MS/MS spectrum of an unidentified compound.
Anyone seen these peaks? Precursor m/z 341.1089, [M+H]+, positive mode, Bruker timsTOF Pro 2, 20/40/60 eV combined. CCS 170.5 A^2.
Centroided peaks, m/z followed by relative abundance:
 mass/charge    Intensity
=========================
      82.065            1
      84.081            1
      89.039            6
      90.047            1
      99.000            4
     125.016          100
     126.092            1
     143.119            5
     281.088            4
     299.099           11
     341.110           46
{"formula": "C16H21ClN2O2S", "smiles": "Clc1ccc(CSCC(=O)NCC2CCN(C(C)=O)C2)cc1", "name": "N-[(1-acetylpyrrolidin-3-yl)methyl]-2-{[(4-chlorophenyl)methyl]sulfanyl}acetamide"}
